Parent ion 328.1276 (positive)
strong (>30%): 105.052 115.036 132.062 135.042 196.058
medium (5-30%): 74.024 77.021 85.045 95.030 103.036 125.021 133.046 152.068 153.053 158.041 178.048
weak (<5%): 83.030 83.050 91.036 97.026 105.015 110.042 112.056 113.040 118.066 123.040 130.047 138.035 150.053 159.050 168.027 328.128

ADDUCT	[M+H]+
NEUTRAL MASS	327.1195
FORMULA	C15H16F3N3O2
FRAGMENTS	135.042 C6H6F3+, 132.062 C6H8F2N+, 115.036 C6H5F2+
SMILES	Cc1ccc(-c2noc(N3CCC(O)(C(F)(F)F)CC3)n2)cc1
INSTRUMENT	Bruker timsTOF Pro 2
COLLISION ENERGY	40 eV
CCS	175.2
